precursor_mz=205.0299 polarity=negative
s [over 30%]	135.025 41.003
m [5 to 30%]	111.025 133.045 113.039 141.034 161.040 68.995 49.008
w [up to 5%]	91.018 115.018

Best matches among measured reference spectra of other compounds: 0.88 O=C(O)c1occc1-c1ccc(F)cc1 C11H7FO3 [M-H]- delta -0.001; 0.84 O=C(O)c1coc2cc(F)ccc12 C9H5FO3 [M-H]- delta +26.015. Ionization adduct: [M-H]-. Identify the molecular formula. C11H7FO3. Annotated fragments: 133.045 C9H6F-; 113.039 C9H5-; 111.025 C6H4FO-. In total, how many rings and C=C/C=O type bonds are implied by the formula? 8. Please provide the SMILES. O=C(O)c1cc(F)ccc1-c1ccoc1. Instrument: Orbitrap ID-X. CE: 60% (normalized).
